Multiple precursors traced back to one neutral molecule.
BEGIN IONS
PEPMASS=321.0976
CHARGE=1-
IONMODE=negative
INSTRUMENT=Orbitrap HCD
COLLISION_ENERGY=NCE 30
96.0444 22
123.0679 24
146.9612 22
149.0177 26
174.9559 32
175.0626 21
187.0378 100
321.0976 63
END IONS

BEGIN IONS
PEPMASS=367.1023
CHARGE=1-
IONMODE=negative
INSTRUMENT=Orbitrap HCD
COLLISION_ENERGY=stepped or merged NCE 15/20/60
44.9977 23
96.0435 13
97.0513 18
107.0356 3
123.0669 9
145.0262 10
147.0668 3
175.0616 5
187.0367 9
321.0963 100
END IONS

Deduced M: 322.1049 from 321.0976 as [M-H]-; 322.1041 from 367.1023 as [M+HCOO]-.
FORMULA	C15H13F3N4O
FRAGMENTS	from the [M+HCOO]- precursor, 321.0963 C15H12F3N4O-, 175.0616 C8H7N4O-, 145.0262 C7H4F3-, 97.0513 C3H5N4-, 96.0435 C3H4N4-
SMILES	Cc1nc(NCc2ccc(-c3cccc(C(F)(F)F)c3)o2)n[nH]1
